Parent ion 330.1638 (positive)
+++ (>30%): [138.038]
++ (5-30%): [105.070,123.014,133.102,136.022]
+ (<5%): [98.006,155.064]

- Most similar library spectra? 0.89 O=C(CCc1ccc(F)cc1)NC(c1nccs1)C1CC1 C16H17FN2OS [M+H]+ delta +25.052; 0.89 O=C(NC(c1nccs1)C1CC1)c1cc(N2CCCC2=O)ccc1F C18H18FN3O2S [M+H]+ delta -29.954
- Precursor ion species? [M+H]+
- Possible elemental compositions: C12H22F3N3O4 (+0.9 ppm), C18H23N3OS (+1.0 ppm), C17H28ClNOS (-4.5 ppm), C12H23ClF3N5 (-8.8 ppm); 40 CHNOPSFCl formulas within 10 ppm
- What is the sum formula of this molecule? C18H23N3OS
- Fragment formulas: 138.038 C7H8NS+, 136.022 C7H6NS+, 133.102 C10H13+, 123.014 C6H5NS+
- Canonical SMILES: Cc1cccc(C(C)(C)NC(=O)NC(c2nccs2)C2CC2)c1
- Instrument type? Bruker timsTOF Pro 2
- CE: 40 eV
- CCS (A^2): 175.4
